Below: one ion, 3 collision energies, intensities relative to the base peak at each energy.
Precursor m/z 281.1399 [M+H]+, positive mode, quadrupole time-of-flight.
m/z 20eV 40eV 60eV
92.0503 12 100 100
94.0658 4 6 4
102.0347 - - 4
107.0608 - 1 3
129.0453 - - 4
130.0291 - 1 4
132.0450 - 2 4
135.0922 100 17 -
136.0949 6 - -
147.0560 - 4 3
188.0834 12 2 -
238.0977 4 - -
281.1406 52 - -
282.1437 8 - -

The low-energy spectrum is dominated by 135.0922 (C8H11N2+), the high-energy spectrum by 92.0503 (C6H6N+).
Base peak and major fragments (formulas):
188.0834 C10H10N3O+; 135.0922 C8H11N2+; 92.0503 C6H6N+
Chemical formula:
C16H16N4O
SMILES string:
CN(Cc1cccnc1)Cc1nc2ccccc2c(=O)[nH]1
